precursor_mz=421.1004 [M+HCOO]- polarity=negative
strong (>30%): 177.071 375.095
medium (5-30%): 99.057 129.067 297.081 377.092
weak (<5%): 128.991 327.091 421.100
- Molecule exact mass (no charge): 376.1024
- What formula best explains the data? C16H22ClFN2O3S
- Which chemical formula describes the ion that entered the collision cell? C17H23ClFN2O5S-
- Annotate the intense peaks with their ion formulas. 375.095 C16H21ClFN2O3S-; 327.091 C15H17ClFN2O3-; 297.081 C14H15ClFN2O2-; 129.067 C5H9N2O2-; 99.057 C4H7N2O-
- Please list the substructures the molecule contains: alcohol; urea; thioether; benzene ring; aryl fluoride; aryl chloride
- Candidate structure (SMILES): CSCC(CCO)NC(=O)NC1CCOC1c1ccc(Cl)c(F)c1
- Instrument: Bruker timsTOF Pro 2
- Which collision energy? stepped 20/40/60 eV
- Collision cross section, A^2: 196.4
